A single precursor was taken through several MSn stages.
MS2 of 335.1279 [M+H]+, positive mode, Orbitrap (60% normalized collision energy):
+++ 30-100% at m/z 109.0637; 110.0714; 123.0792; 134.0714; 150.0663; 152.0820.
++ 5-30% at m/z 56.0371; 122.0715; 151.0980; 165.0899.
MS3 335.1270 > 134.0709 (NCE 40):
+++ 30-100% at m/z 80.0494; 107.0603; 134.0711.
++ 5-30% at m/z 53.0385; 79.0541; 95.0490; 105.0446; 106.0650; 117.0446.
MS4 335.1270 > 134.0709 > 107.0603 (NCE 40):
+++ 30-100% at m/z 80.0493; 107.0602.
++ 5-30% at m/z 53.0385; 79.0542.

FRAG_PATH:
C16H20ClN4O2+ -(C9H12ClNO2)-> C7H8N3+ -(CHN)-> C6H7N2+
Q: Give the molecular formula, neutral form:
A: C16H19ClN4O2
Q: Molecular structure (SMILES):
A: Cc1cc(Cl)ccc1OCC(=O)Nc1cn[nH]c1C1CCNC1
